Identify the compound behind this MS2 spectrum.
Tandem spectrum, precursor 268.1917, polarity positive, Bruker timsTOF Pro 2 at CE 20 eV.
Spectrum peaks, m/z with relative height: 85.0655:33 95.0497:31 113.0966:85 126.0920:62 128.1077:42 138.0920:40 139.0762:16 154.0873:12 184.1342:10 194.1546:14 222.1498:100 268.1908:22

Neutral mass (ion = [M+H]+): 268.1917 - 1.0073 = 267.1844 Da.
Within 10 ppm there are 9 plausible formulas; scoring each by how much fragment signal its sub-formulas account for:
C8H25N7OS +1.1 ppm, 39%
C15H25NO3 +3.7 ppm, 100%
C9H26N5O2P +7.5 ppm, 62%
C8H22FN7O2 +9.4 ppm, 62%
C10H23F2N5O -9.9 ppm, 39%
Fragment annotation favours C15H25NO3, with a +3.7 ppm error and RDBE of 4.
Fragment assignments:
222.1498 C13H20NO2+, loss of ethanol (C2H6O)
138.0920 C8H12NO+, loss of C7H14O2
128.1077 C7H14NO+, loss of C8H12O2
126.0920 C7H12NO+, loss of C8H14O2
113.0966 C7H13O+, loss of C8H13NO2
95.0497 C6H7O+, loss of C9H19NO2
85.0655 C5H9O+, loss of C10H17NO2
Structural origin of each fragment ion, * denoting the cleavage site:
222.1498 *C1(C(=O)N2CCOCC3(CC3)C2)CCCC1
128.1077 *N1CCOCC2(CC2)C1
126.0920 *N1CCOCC2(CC2)C1
113.0966 *C1(OCC)CCCC1
The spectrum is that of 8-(1-ethoxycyclopentanecarbonyl)-5-oxa-8-azaspiro[2.6]nonane, C15H25NO3, SMILES CCOC1(C(=O)N2CCOCC3(CC3)C2)CCCC1.
